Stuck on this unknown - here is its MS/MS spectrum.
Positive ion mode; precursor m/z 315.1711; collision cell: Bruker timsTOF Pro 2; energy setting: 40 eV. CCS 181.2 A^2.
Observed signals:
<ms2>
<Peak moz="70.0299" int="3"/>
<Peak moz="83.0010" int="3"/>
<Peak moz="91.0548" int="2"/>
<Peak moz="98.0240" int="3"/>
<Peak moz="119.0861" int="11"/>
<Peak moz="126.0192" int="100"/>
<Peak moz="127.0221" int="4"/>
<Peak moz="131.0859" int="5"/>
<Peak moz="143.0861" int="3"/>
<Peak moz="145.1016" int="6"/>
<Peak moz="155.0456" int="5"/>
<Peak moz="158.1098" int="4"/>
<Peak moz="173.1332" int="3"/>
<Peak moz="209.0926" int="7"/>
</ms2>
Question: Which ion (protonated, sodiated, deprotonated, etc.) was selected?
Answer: [M+H]+
Question: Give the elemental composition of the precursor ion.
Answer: C18H23N2O3+
Question: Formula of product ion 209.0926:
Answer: C10H13N2O3+
Question: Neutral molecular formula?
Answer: C18H22N2O3
Question: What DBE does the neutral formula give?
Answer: 9
Question: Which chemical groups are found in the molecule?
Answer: amide; methoxy; benzene ring; piperidine
Question: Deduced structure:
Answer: Cc1ccc(C)c(C2CCN(C(=O)c3cc(OC)no3)CC2)c1
Question: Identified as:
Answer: 4-(2,5-dimethylphenyl)-1-(3-methoxy-1,2-oxazole-5-carbonyl)piperidine
